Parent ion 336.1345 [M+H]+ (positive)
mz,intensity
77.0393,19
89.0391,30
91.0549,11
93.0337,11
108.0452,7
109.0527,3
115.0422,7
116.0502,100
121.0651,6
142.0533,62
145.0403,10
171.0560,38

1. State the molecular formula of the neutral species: C19H17N3O3
2. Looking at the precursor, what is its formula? C19H18N3O3+
3. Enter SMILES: CCOc1ccc(NC(=O)c2nn(-c3ccccc3)ccc2=O)cc1
4. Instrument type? Bruker timsTOF Pro 2
5. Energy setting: 60 eV
6. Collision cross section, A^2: 185.3
